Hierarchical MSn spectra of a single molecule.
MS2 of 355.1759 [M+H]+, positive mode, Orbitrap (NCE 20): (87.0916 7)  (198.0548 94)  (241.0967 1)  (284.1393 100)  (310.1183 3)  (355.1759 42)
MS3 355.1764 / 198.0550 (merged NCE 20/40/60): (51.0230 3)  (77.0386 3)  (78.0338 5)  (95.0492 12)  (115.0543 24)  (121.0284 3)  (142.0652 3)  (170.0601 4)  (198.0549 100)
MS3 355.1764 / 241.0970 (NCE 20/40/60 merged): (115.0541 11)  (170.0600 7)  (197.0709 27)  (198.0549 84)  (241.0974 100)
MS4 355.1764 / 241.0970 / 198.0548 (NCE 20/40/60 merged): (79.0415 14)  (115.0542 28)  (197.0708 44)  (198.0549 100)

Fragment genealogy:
C19H23N4O3+, minus C7H15N3O gives C12H8NO2+
C19H23N4O3+, minus C5H10N2O gives C14H13N2O2+, minus C2H5N gives C12H8NO2+
{"formula": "C19H22N4O3", "smiles": "CCNC(=O)N1CCN(C(=O)c2cnccc2Oc2ccccc2)CC1"}
